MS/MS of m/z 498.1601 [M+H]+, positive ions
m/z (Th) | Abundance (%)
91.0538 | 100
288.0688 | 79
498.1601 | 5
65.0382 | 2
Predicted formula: C26H28ClN3O3S
What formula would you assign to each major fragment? 288.0688 C15H14NO3S+; 91.0538 C7H7+
Hallmark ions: 91.0538 = benzyl/tropylium
Q: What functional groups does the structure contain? amide; aniline nitrogen; sulfonamide; benzene ring; piperazine; aryl chloride
Annotation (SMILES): Cc1ccc(Cl)cc1N1CCN(C(=O)c2ccc(N(Cc3ccccc3)S(C)(=O)=O)cc2)CC1
MS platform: Orbitrap ID-X
CE: stepped or merged NCE 20/30/60
